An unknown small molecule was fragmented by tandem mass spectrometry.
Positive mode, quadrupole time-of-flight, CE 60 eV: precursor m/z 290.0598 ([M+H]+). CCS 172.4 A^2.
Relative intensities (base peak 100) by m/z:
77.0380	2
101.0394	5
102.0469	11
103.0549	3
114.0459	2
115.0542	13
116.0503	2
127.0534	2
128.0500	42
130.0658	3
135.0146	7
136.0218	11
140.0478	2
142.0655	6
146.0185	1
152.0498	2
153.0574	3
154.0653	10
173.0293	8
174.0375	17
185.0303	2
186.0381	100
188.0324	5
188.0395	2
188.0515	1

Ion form [M+H]+; neutral M computed as 290.0598 - 1.0073 = 289.0525.
50 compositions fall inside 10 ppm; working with C13H11N3O3S (+1.4 ppm; RDBE 10).
Fragment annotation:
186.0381 C11H8NS+, loss of C2H4N2O3
102.0469 C8H6+, loss of C5H6N3O3S
101.0394 C8H5+, loss of C5H7N3O3S
Structure: CNC(=O)c1cnc(C=Cc2ccc([N+](=O)[O-])cc2)s1 (C13H11N3O3S).
